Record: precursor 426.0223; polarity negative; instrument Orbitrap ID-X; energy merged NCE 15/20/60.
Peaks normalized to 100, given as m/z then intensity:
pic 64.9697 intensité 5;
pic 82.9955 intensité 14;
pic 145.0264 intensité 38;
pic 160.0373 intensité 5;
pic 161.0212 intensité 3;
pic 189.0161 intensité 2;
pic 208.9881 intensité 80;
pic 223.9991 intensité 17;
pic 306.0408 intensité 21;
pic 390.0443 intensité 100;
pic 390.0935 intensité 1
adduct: [M+Cl]-
precursor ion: C16H16ClF3NO3S2-
fragments: 390.0443 C16H15F3NO3S2-; 64.9697 HO2S-
formula: C16H16F3NO3S2
smiles: O=S(=O)(NCC(O)(c1cccs1)C1CC1)c1cccc(C(F)(F)F)c1
